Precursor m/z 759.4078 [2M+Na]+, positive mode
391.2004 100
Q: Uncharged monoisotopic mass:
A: 368.2100
Q: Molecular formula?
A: C22H28N2O3
Q: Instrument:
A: Bruker timsTOF Pro 2
Q: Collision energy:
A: 20 eV
Q: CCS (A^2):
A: 276.3
